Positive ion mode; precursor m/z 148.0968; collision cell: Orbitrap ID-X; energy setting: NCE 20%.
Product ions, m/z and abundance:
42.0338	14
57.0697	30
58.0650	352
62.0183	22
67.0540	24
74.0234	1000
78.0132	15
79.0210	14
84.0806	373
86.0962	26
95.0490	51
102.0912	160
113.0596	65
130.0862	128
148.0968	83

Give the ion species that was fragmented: [M+H]+. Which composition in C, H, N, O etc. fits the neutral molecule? C6H13NO3. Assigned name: Hydroxyisoleucine. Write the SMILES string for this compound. CC(O)C(C)C(N)C(=O)O.
